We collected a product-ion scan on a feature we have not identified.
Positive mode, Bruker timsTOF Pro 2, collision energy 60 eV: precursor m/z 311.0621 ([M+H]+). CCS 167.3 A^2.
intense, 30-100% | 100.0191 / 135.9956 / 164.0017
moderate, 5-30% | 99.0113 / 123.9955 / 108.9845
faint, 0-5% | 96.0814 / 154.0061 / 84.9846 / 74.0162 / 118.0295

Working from [M+H]+: M = 311.0621 - 1.0073 = 310.0548 Da.
Formula: C14H15ClN2O2S, +1.8 ppm, RDBE 8 (one of 83 candidates at 10 ppm).
Assigned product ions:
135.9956 C7H3ClN+, loss of C7H13NO2S
108.9845 C6H2Cl+, loss of C8H14N2O2S
100.0191 C7H2N+, loss of C7H14ClNO2S
99.0113 C7HN+, loss of C7H15ClNO2S
96.0814 C6H10N+, loss of C8H6ClNO2S
Substructure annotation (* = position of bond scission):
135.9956 *c1ccc(C#N)cc1Cl
108.9845 *c1ccc(*)c(Cl)c1
100.0191 *c1ccc(C#N)cc1*
99.0113 *c1ccc(C#N)cc1*
Hence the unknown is CC1=C(C)CN(S(=O)(=O)c2ccc(C#N)cc2Cl)CC1, corresponding to C14H15ClN2O2S.
